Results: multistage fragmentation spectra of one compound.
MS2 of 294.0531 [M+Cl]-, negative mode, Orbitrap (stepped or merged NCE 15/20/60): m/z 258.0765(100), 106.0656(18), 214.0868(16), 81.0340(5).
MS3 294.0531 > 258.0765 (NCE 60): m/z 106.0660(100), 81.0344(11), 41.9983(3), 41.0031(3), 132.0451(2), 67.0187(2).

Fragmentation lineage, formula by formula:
C14H13ClNO4- -(ClH)-> C14H12NO4-
Question: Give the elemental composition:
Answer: C14H13NO4
Question: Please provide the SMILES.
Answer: c1cc(C(=O)O)c(C)cc1NC(=O)c1ccoc1C
